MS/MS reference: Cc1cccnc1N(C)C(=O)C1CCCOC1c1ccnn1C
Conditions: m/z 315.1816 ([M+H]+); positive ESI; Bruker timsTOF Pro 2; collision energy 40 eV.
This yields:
#peak_mz	Int.
92.050	1.00
95.061	0.29
119.062	0.13
121.076	0.55
123.092	0.55
132.069	0.12
133.076	0.13
147.092	0.42
149.071	0.18
165.066	0.37
175.087	0.25
193.098	0.29
Ion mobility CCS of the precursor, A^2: 171.6
